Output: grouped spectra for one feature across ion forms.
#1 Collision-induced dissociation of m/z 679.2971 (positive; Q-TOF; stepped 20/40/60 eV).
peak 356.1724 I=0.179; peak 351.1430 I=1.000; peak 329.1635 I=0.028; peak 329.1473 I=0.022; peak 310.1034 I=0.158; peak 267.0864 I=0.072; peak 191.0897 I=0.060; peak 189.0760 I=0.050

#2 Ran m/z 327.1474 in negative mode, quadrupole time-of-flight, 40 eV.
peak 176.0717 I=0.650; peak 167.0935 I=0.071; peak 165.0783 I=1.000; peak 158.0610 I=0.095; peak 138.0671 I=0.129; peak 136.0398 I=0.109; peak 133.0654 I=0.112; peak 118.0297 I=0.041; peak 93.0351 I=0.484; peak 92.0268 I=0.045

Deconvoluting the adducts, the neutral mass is 328.1539 from 679.2971 as [2M+Na]+, 328.1547 from 327.1474 as [M-H]-.
Q: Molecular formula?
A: C17H20N4O3
Q: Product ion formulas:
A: from the [M-H]- precursor, 176.0717 C10H10NO2-; 165.0783 C7H9N4O-; 138.0671 C6H8N3O-; 133.0654 C9H9O-; 93.0351 C6H5O-
Q: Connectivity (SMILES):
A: C=CCOc1ccccc1C(=O)NCc1nnc(C2CCOC2)[nH]1
